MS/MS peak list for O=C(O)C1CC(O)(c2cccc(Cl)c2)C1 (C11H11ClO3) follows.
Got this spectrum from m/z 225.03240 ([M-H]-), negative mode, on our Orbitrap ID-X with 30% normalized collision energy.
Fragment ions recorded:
-----
[69.03409, 0.169] = C4H5O-
[71.01337, 0.341] = C3H3O2-
[99.00847, 0.026] = C4H3O3-
[111.00037, 0.048] = C6H4Cl-
[145.06574, 0.024] = C10H9O-
[153.01092, 0.076] = C8H6ClO-
[181.04221, 1.000] = C10H10ClO-
[225.03212, 0.035] = C11H10ClO3-
-----
